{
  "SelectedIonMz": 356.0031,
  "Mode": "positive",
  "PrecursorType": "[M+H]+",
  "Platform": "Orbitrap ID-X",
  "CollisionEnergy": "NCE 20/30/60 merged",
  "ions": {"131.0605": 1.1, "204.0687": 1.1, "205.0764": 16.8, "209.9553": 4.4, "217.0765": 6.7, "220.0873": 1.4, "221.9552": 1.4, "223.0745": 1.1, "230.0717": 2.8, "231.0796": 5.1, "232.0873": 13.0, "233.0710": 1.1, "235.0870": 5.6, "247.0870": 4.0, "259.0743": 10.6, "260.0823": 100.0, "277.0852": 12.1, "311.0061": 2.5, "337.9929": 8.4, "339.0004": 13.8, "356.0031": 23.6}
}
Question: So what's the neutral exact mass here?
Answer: 354.9956
Question: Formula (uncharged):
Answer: C16H10BrN3O2
Question: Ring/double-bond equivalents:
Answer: 13
Question: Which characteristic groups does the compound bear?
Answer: benzene ring, indole, aryl bromide
Question: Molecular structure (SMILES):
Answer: O=Nc1c(-c2c(O)[nH]c3cc(Br)ccc23)[nH]c2ccccc12
